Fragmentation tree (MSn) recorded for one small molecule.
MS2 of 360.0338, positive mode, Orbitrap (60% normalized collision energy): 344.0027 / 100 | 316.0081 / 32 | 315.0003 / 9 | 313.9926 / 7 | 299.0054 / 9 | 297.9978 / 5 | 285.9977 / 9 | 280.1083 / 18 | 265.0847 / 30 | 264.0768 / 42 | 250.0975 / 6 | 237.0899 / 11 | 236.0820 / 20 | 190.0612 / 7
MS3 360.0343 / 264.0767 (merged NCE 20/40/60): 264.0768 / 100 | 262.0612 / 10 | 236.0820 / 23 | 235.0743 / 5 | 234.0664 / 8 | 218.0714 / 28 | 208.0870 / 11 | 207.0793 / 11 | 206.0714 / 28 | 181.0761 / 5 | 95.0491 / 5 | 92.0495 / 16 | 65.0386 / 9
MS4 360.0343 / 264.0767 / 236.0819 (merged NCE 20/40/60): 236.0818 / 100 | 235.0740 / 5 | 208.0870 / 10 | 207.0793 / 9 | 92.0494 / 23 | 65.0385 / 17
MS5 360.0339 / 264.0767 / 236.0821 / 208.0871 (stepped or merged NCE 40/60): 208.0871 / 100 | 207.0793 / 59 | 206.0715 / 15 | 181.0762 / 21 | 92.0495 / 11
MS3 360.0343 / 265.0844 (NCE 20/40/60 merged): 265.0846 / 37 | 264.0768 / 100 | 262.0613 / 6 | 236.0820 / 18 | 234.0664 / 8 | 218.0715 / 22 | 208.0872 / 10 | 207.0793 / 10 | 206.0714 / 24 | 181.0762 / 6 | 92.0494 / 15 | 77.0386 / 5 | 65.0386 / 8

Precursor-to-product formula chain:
C16H15BrN3O2+, minus CH5Br gives C15H10N3O2+, minus CO gives C14H10N3O+, minus CO gives C13H10N3+
C16H15BrN3O2+, minus CH4Br gives C15H11N3O2+
- Name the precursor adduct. [M+H]+
- Identify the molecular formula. C16H14BrN3O2
- Classification: Organoheterocyclic compounds > Diazanaphthalenes > Benzodiazines
- Structure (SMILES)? c1(Nc2cccc(Br)c2)ncnc2cc(OC)c(OC)cc12
